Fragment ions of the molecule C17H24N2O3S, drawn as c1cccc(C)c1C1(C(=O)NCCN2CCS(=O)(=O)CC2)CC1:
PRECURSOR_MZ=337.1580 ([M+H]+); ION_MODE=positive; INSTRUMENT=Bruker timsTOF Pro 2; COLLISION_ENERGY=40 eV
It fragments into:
91.055 158
116.063 45
129.071 64
131.086 999
158.097 65
162.059 25
173.084 48
187.100 33
202.123 982
